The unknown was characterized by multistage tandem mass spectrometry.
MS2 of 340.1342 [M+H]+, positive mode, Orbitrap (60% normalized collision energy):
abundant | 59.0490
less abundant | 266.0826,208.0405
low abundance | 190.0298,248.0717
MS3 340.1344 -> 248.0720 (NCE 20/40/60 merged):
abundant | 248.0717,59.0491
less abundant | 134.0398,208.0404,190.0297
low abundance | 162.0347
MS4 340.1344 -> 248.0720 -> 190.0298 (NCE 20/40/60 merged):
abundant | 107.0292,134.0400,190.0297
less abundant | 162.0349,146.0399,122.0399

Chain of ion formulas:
C20H19FNO3+ -(C7H8)-> C13H11FNO3+ -(C3H6O)-> C10H5FNO2+
Formula: C20H18FNO3
Smiles: COCCn1cc(C(=O)c2ccc(C)cc2)c(=O)c2cc(F)ccc21
